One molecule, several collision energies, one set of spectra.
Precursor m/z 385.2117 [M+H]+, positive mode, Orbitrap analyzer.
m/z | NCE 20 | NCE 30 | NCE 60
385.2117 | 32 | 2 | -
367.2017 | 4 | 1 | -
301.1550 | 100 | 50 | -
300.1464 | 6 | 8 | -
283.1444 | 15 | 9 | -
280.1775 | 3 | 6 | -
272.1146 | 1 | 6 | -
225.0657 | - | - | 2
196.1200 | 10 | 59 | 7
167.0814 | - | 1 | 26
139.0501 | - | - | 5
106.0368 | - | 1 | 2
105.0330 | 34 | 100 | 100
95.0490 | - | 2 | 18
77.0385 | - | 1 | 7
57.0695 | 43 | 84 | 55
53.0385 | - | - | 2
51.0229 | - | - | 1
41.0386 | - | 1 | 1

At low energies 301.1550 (C17H21N2O3+) dominates the spectrum; 105.0330 (C7H5O+) does so at high energies.
Fragments	301.1550 C17H21N2O3+, 283.1444 C17H19N2O2+, 196.1200 C10H16N2O2+, 105.0330 C7H5O+, 57.0695 C4H9+
Formula	C22H28N2O4
Smiles	CCOc1cc(NC(=O)C(C)(C)C)c(OCC)cc1NC(=O)c1ccccc1
